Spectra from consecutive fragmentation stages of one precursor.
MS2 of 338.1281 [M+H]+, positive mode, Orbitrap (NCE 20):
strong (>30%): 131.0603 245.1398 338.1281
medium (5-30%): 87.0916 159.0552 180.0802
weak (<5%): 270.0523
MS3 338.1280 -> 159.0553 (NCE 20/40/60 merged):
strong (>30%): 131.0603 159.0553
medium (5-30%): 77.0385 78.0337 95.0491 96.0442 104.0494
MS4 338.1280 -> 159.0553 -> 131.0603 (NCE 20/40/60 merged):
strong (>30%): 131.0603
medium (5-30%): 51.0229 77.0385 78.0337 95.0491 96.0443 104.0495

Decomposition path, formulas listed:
C14H20N5O3S+ -(C5H13N3O2S)-> C9H7N2O+ -(CO)-> C8H7N2+
{"formula": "C14H19N5O3S", "smiles": "c1ccc2c(CC(=O)N3CCN(S(=O)(=O)NC)CC3)c[nH]c2n1"}
